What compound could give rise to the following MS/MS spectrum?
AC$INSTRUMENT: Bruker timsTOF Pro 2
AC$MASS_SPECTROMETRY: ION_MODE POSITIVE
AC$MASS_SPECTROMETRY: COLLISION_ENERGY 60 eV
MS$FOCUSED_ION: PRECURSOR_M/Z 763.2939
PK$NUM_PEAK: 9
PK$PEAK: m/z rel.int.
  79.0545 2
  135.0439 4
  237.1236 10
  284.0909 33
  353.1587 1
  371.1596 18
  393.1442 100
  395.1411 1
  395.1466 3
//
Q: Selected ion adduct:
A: [2M+Na]+
Q: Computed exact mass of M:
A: 370.1529
Q: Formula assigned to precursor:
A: C40H44N4NaO10+
Q: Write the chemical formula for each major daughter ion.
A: 284.0909 C16H14NO4+; 237.1236 C12H17N2O3+; 135.0439 C8H7O2+
Q: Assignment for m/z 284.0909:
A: C16H14NO4+
Q: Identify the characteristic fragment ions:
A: 135.0439 = methylenedioxybenzyl or methoxybenzoyl
Q: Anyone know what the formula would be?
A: C20H22N2O5
Q: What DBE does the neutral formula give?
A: 11
Q: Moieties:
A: amide; methoxy; benzene ring; morpholine; furan
Q: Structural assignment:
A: c1(C2CC2C(=O)Nc2cc(C(=O)N3CCOCC3)ccc2OC)ccco1
Q: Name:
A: 2-(furan-2-yl)-N-[2-methoxy-5-(morpholine-4-carbonyl)phenyl]cyclopropane-1-carboxamide
